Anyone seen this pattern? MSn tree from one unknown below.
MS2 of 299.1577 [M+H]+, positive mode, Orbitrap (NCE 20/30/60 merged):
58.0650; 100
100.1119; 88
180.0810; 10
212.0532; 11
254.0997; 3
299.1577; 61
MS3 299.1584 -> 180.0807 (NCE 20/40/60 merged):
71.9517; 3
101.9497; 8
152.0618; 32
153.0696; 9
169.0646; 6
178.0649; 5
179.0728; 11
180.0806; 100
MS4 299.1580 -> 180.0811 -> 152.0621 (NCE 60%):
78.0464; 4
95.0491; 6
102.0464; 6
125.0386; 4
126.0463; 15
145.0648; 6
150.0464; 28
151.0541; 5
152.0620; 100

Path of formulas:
C18H23N2S+ -(C5H13NS)-> C13H10N+ -(CH2N)-> C12H8+
1. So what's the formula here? C18H22N2S
2. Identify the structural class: Organoheterocyclic compounds > Benzothiazines > Phenothiazines
3. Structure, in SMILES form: CC(CN(C)C)CN1c2ccccc2Sc2ccccc21
4. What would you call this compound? trimeprazine
